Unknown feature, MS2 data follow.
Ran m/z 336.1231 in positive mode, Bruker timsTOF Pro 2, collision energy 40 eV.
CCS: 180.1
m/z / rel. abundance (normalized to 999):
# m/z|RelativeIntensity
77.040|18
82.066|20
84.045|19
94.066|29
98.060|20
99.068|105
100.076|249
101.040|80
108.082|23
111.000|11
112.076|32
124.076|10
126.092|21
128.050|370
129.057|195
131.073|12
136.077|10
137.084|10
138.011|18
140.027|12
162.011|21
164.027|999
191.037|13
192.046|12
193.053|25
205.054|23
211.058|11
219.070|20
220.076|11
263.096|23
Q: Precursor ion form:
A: [M+H]+
Q: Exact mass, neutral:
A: 335.1149
Q: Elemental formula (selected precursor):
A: C15H19ClN5O2+
Q: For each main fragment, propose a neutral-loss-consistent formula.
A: 112.076 C6H10NO+; 100.076 C5H10NO+
Q: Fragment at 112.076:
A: C6H10NO+
Q: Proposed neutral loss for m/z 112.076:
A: C9H9ClN4O
Q: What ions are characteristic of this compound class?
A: 100.076 = methylene-morpholinium
Q: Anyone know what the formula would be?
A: C15H18ClN5O2
Q: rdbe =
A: 9
Q: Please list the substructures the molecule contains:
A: amide, tertiary amine, benzene ring, morpholine, aryl chloride
Q: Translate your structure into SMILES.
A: CC1OCCN(Cc2cn(-c3ccc(Cl)cc3)nn2)C1C(N)=O
Q: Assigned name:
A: (2R,3S)-4-{[1-(4-chlorophenyl)-1H-1,2,3-triazol-4-yl]methyl}-2-methylmorpholine-3-carboxamide
